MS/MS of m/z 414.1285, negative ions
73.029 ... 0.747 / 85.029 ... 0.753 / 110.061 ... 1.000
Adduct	[M+Cl]-
Neutral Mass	379.1591
Candidate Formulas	C10H21F4N7O4 (0.0 ppm), C14H25N3O9 (+0.1 ppm), C20H27Cl2N3 (+2.4 ppm), C15H27ClFN5OS (-4.7 ppm); 42 CHNOPSFCl formulas within 5 ppm
Formula	C14H25N3O9
Precursor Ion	C14H25ClN3O9-
Rdbe	4
Groups	carboxylic acid, alcohol, primary amine
Name	Kasuminl
Smiles	CC1OC(OC2C(O)C(O)C(O)C(O)C2O)C(N)CC1N=C(N)C(=O)O
Main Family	Streptomycetaceae
Instrument	Orbitrap ID-X
Collision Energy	NCE 60
